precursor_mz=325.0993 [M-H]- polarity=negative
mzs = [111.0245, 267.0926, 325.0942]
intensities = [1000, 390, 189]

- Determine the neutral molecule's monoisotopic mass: 326.1067
- Formulas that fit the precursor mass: C18H15FN2O3 (-0.3 ppm), C14H14N8S (+1.1 ppm), C19H19O3P (-1.9 ppm), C20H19ClO2 (-2.4 ppm), C13H19ClN6S (-4.5 ppm); 32 CHNOPSFCl formulas within 5 ppm
- Which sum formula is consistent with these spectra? C18H15FN2O3
- 2D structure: O=C(COc1ccc(F)cc1)NCc1ccnc(-c2ccco2)c1
- Which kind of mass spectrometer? Orbitrap ID-X
- Energy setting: 20% (normalized)
